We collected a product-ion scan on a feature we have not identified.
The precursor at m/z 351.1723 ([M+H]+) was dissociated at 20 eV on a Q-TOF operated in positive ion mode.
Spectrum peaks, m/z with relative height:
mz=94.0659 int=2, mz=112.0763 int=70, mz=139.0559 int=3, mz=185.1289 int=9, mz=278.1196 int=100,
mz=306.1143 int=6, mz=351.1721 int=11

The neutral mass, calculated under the [M+H]+ assumption, is 351.1723 - 1.0073 = 350.1650 Da.
Of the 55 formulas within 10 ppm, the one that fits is C18H23FN2O4 (+2.4 ppm, RDBE 8).
Taking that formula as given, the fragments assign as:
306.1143 C16H17FNO4+, loss of dimethylamine or ethylamine (C2H7N)
278.1196 C15H17FNO3+, loss of C3H7NO
185.1289 C9H17N2O2+, loss of C9H7FO2
112.0763 C6H10NO+, loss of C12H14FNO3
Spectrum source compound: COc1ccc(CC(=O)N2C(C(=O)N(C)C)CC3OCCC32)cc1F, C18H23FN2O4.
